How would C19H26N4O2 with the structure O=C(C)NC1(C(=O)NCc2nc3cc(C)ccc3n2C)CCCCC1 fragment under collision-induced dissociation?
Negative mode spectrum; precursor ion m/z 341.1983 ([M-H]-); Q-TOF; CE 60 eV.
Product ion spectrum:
big peaks (above 30% of base peak): 145.078 [C9H9N2-] | mid-size peaks (5-30%): 116.051 [C8H6N-],143.062 [C9H7N2-],158.071 [C9H8N3-] | small peaks (below 5%): 131.062 [C8H7N2-],143.058,146.073,166.087 [C9H12NO2-]
Ion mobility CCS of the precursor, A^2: 190.5
